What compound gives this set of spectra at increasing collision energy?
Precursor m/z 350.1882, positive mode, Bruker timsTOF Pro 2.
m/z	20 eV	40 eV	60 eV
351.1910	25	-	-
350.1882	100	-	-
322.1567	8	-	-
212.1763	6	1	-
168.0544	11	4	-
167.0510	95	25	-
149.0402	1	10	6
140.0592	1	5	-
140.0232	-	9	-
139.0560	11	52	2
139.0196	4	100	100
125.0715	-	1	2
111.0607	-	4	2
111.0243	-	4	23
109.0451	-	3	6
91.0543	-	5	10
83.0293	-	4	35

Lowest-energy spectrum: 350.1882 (C18H25FN3O3+) on top. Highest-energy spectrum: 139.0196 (C7H4FO2+) on top.
Ion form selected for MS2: [M+H]+
Assigned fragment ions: 167.0510 C9H8FO2+, 149.0402 C9H6FO+, 139.0560 C8H8FO+, 139.0196 C7H4FO2+, 111.0243 C6H4FO+, 91.0543 C7H7+, 83.0293 C5H4F+
Identify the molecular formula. C18H24FN3O3
Proposed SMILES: CCOc1c(F)cccc1C(=O)N1CCC2C(C1)NC(=O)N2C(C)C
